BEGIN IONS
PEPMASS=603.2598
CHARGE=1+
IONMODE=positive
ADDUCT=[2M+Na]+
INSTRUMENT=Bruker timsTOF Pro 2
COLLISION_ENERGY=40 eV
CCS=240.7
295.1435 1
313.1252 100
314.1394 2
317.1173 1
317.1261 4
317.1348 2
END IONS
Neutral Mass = 290.1354
Formula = C12H17F3N4O
Fragments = 313.1252 C12H17F3N4NaO+
